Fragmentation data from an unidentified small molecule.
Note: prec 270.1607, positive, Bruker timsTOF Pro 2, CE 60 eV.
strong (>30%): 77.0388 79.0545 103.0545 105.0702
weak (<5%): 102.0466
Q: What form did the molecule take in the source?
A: [M+H]+
Q: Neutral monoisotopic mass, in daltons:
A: 269.1528
Q: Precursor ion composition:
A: C16H20N3O+
Q: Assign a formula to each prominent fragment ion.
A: 105.0702 C8H9+, 103.0545 C8H7+, 79.0545 C6H7+, 77.0388 C6H5+
Q: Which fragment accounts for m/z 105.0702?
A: C8H9+
Q: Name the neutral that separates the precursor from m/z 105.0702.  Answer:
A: C8H11N3O
Q: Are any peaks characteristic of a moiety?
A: 77.0388 = phenyl
Q: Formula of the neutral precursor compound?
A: C16H19N3O
Q: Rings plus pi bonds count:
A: 9
Q: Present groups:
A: aniline nitrogen; nitrile; benzene ring
Q: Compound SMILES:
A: Cc1ccc(CNc2oc(CC(C)C)nc2C#N)cc1
